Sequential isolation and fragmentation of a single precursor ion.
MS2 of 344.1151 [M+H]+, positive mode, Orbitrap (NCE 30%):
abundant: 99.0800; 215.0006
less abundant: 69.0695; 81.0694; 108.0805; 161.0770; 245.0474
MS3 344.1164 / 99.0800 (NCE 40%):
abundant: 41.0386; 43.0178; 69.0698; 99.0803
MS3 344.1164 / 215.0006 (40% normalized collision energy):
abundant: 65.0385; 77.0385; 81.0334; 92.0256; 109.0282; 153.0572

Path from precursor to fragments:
C15H22NO6S+, minus C9H11NO5S gives C6H11O+
C15H22NO6S+, minus C7H15NO gives C8H7O5S+
formula	C15H21NO6S
smiles	CN(CC1CCOCC1)S(=O)(=O)c1ccc(OCC(=O)O)cc1
